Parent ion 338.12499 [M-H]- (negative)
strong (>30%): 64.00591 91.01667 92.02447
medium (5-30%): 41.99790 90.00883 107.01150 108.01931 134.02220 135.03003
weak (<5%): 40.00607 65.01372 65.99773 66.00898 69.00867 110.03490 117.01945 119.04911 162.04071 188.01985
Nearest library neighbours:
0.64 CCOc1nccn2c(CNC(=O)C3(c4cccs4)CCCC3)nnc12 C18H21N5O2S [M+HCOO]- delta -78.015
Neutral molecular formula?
C17H17N5O3
Diagnostic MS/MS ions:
41.99790 = cyanate
SMILES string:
CCOc1nccn2c(CNC(=O)c3ccc(C(C)=O)cc3)nnc12
Instrument:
Orbitrap ID-X
CE:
NCE 60%
